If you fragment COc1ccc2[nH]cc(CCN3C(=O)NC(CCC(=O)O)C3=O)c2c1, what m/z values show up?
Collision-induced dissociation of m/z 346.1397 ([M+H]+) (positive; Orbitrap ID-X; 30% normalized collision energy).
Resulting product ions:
HIGH: 174.092. MID: 217.097. LOW: 328.130.
